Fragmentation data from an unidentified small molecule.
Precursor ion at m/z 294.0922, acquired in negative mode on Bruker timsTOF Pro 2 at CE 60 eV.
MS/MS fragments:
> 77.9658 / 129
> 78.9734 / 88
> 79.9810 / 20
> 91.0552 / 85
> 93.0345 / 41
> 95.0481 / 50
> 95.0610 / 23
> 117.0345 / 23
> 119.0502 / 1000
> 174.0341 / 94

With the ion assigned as [M-H]-, the free molecule has mass 294.0922 + 1.0073 = 295.0995.
Searched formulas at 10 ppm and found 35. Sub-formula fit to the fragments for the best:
C13H17N3O3S +1.4 ppm, 100%
C10H18FN3O4S -2.5 ppm, 99%
C9H16F2N5O2P -5.1 ppm, 100%
Tie-break: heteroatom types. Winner C13H17N3O3S (+1.4 ppm, RDBE 7); runner-up C9H16F2N5O2P needs more element kinds.
Breaking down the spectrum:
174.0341 C5H8N3O2S-, loss of C8H8O
119.0502 C8H7O-, loss of C5H9N3O2S
93.0345 C6H5O-, loss of C7H11N3O2S
91.0552 C7H7-, loss of C6H9N3O3S
78.9734 HNO2S-, loss of C13H15N2O
77.9658 NO2S-, loss of C13H16N2O
Pieces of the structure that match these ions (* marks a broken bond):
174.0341 *NS(=O)(=O)c1cn(C)c(C)n1
119.0502 *C(C)c1cccc(O)c1
93.0345 *c1cccc(O)c1
78.9734 *NS(*)(=O)=O
Taken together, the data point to Cc1nc(S(=O)(=O)NC(C)c2cccc(O)c2)cn1C (C13H17N3O3S).
